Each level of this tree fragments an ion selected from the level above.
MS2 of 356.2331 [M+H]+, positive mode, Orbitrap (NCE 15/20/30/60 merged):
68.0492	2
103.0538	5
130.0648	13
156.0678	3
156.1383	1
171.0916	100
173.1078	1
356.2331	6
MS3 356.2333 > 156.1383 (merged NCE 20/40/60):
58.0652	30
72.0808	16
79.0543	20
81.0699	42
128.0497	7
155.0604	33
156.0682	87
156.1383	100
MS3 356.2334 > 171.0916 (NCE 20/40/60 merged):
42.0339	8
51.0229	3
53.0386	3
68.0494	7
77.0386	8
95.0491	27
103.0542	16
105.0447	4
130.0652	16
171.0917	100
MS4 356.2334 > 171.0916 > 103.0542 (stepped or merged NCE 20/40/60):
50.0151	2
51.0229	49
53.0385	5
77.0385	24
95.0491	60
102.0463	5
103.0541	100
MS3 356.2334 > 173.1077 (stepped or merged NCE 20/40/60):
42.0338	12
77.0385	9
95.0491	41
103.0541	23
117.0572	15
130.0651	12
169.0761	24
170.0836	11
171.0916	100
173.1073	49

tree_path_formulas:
C21H30N3O2+ -(C12H12N2O)-> C9H18NO+
C21H30N3O2+ -(C10H19NO2)-> C11H11N2+ -(C3H4N2)-> C8H7+
C21H30N3O2+ -(C10H17NO2)-> C11H13N2+
1. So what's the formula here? C21H29N3O2
2. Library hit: 2-({[(3-methyl-1-phenyl-1H-pyrazol-4-yl)methyl]amino}methyl)-8-oxaspiro[4.5]decan-1-ol
3. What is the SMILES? Cc1nn(-c2ccccc2)cc1CNCC1CCC2(CCOCC2)C1O
